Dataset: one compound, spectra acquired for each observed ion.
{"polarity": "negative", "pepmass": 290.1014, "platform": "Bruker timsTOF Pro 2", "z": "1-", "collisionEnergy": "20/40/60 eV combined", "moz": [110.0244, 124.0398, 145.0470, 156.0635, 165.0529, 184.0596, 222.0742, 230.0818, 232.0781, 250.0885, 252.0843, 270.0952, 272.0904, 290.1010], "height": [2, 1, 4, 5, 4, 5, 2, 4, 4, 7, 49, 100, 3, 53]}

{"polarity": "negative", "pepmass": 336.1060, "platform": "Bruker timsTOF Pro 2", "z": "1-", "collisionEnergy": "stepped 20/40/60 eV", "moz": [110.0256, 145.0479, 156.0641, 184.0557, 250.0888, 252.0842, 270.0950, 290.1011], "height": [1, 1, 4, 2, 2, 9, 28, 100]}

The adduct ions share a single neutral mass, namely 291.1087 from 290.1014 as [M-H]-, 291.1078 from 336.1060 as [M+HCOO]-.
FORMULA: C13H16F3NO3
FRAGMENTS: from the [M-H]- precursor, 270.0952 C13H14F2NO3-, 252.0843 C13H12F2NO2-, 250.0885 C13H13FNO3-, 184.0596 C6H9F3NO2-, 156.0635 C8H8F2N-
SMILES: O=C(NCC1(O)CCCC(C(F)(F)F)C1)c1ccco1
NAME: N-{[1-hydroxy-3-(trifluoromethyl)cyclohexyl]methyl}furan-2-carboxamide
